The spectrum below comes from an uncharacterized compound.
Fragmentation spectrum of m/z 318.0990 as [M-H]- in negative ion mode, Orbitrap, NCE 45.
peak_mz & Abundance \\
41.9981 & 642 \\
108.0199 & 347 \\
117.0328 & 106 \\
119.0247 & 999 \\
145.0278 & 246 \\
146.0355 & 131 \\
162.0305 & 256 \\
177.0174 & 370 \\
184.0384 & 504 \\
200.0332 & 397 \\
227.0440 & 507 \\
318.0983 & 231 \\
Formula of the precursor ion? C17H12N5O2-. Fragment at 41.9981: CNO-. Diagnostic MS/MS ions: 41.9981 = cyanate. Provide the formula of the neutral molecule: C17H13N5O2. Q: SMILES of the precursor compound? c1(Oc2nc(=O)c3ccncc3[nH]2)cnn(Cc2ccccc2)c1.
